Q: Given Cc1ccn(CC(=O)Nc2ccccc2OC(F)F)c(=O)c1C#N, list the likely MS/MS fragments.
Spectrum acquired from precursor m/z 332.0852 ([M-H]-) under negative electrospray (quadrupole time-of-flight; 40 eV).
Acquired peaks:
92.051 [5], 104.051 [5], 108.046 [9], 118.030 [52], 120.046 [3], 129.046 [3], 132.033 [6], 133.041 [100], 134.025 [22], 145.040 [5], 147.056 [22], 173.035 [11]
